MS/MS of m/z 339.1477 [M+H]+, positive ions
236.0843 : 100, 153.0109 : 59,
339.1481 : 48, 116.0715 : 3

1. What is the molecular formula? C17H23ClN2O3
2. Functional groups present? carboxylic acid; amide; tertiary amine; benzene ring; piperidine; aryl chloride
3. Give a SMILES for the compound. CCN(CC(=O)O)C1CCN(C(=O)c2ccc(Cl)c(C)c2)CC1
4. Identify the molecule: 2-{[1-(4-chloro-3-methylbenzoyl)piperidin-4-yl](ethyl)amino}acetic acid
5. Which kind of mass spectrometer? Bruker timsTOF Pro 2
6. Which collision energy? 20 eV
7. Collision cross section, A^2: 186.2
